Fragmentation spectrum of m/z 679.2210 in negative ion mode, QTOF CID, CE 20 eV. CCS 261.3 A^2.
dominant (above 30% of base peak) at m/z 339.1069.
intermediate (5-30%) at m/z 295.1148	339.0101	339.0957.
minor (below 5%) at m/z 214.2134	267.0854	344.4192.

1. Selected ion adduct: [2M-H]-
2. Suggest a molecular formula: C15H15F3N4O2
3. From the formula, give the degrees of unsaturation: 9
